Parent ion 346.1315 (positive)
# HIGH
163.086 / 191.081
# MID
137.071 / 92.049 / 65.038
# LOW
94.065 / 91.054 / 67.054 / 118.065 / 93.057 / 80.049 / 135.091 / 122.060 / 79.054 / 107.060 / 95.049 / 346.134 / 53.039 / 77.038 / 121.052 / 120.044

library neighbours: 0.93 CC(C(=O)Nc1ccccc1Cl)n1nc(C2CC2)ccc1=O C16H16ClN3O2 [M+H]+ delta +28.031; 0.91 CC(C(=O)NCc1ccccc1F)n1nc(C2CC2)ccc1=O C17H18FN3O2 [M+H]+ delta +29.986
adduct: [M+H]+
formula: C18H20ClN3O2
fragments: 191.081 C10H11N2O2+, 163.086 C9H11N2O+, 137.071 C7H9N2O+
rdbe: 10
smiles: CC(C(=O)NCCc1ccc(Cl)cc1)n1nc2c(cc1=O)CCC2
instrument: Orbitrap ID-X, MSn scans merged into one pseudo-MS2
collision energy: NCE 15/20/40/60 merged
